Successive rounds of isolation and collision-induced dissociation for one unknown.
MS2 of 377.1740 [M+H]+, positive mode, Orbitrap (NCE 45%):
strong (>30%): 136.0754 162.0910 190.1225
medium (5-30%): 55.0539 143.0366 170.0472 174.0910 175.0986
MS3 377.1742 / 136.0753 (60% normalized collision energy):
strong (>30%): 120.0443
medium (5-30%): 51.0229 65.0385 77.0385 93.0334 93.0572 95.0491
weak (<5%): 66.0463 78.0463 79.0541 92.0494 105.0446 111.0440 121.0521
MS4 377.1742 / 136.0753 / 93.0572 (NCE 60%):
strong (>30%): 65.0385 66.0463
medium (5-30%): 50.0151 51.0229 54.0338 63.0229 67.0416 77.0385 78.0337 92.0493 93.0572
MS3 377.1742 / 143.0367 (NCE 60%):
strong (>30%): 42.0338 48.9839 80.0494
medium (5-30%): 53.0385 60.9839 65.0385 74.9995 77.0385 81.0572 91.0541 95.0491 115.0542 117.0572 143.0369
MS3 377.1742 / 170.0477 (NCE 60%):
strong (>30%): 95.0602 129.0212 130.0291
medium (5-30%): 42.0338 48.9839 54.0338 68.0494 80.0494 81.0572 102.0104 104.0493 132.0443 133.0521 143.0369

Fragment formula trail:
C19H26ClN4O2+, minus C11H16ClN3O gives C8H10NO+, minus C2H3O gives C6H7N+
C19H26ClN4O2+, minus C13H18N2O2 gives C6H8ClN2+
C19H26ClN4O2+, minus C12H17NO2 gives C7H9ClN3+
formula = C19H25ClN4O2
smiles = N1(c2ccccc2OC)CCC(NC(=O)Cn2nc(C)c(Cl)c2C)CC1
